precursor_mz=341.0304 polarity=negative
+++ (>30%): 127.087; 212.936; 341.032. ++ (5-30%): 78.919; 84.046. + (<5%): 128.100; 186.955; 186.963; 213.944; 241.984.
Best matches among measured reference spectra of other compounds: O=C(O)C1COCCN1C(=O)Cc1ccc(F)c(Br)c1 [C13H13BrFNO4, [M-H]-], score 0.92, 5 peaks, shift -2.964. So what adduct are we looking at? [M-H]-. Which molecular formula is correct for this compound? C14H16BrFN2O2. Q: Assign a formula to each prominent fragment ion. 212.936 C8H3BrFO-; 186.955 C7H5BrF-; 127.087 C6H11N2O-; 84.046 C4H6NO-; 78.919 Br-. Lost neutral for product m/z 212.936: C6H12N2O. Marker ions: 78.919 = bromide. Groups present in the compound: amide, benzene ring, pyrrolidine, aryl fluoride, aryl bromide. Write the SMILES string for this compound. CC1CN(C(=O)Cc2cc(F)ccc2Br)CC1C(N)=O. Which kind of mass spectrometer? Bruker timsTOF Pro 2. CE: stepped 20/40/60 eV. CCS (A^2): 169.0.
